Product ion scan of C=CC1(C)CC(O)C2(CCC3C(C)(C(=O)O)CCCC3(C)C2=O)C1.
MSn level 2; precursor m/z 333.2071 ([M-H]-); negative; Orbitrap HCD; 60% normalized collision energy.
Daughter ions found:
# dominant (over 30%)
97.066
# intermediate (5 to 30%)
79.055 95.050 235.133
# minor (up to 5%)
41.003 43.019 137.097 191.144
